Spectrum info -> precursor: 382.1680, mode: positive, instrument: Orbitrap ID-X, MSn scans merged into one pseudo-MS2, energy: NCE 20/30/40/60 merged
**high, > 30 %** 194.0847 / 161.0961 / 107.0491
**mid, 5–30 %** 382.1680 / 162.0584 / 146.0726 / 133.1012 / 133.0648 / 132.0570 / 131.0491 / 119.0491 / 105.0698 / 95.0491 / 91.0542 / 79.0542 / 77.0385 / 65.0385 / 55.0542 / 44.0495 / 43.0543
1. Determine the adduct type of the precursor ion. [M+H]+
2. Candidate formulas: C19H27NO5S (-0.7 ppm), C9H23ClF3N9O2 (-2.1 ppm), C14H27F4NO4S (+2.7 ppm), C15H21ClFN9 (+3.9 ppm); 41 CHNOPSFCl formulas within 5 ppm
3. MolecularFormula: C19H27NO5S
4. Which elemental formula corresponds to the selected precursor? C19H28NO5S+
5. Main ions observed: 194.0847 C7H16NO3S+, 161.0961 C11H13O+, 107.0491 C7H7O+
6. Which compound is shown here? N-(1,1-dioxo-1lambda6-thiolan-3-yl)-N-(2-methoxyethyl)-2,2-dimethyl-3,4-dihydro-2H-1-benzopyran-4-carboxamide
7. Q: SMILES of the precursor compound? COCCN(C(=O)C1CC(C)(C)Oc2ccccc21)C1CCS(=O)(=O)C1
